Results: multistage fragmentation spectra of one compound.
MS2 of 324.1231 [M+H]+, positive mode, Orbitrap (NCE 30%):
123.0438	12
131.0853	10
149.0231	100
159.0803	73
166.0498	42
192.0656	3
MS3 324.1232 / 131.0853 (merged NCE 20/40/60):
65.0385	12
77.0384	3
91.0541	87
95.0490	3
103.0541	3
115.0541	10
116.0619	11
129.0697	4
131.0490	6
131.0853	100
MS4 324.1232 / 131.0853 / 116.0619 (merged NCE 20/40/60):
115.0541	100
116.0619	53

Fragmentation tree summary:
C19H18NO4+, minus C9H7NO4 gives C10H11+, minus CH3 gives C9H8+
1. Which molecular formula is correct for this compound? C19H17NO4
2. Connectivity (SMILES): CC(Cc1cc2ccccc2o1)NC(=O)c1ccc2c(c1)OCO2
